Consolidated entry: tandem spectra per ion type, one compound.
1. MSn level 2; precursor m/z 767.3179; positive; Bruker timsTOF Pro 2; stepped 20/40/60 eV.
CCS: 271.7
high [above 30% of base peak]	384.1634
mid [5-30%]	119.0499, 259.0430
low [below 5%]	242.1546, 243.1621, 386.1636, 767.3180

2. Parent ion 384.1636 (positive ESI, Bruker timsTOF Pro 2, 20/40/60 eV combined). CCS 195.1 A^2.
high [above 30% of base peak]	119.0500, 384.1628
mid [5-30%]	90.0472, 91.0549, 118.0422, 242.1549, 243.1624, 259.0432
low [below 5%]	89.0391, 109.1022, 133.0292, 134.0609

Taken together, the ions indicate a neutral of 383.1553 from 767.3179 as [2M+H]+; 383.1563 from 384.1636 as [M+H]+.
FORMULA	C22H25NO3S
FRAGMENTS	from the [2M+H]+ precursor, 384.1634 C22H26NO3S+; 259.0430 C14H11O3S+; 242.1546 C16H20NO+; 119.0499 C8H7O+
SMILES	O=C(c1cccc(CS(=O)(=O)c2ccccc2)c1)N1CCCC1C1CCC1
